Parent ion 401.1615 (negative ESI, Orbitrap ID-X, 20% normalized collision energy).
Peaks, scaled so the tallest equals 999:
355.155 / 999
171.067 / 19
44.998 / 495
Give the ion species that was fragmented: [M+HCOO]-. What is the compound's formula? C22H20N4O. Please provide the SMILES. Nc1ccc2ncnc(NCCc3ccc(Oc4ccccc4)cc3)c2c1.
